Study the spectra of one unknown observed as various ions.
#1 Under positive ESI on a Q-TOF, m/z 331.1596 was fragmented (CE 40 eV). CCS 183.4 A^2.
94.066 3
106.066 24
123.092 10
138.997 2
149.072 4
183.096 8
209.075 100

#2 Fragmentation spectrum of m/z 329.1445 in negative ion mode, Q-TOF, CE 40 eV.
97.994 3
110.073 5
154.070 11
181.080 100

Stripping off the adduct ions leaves 330.1523 from 331.1596 as [M+H]+, 330.1518 from 329.1445 as [M-H]-.
- Molecular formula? C17H22N4OS
- Write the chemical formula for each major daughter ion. from the [M+H]+ precursor, 209.075 C10H13N2OS+, 183.096 C9H15N2S+, 149.072 C8H9N2O+, 123.092 C7H11N2+, 106.066 C7H8N+
- Best-matching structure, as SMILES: O=C(NCCc1ccccn1)Nc1nc2c(s1)CCCCCC2
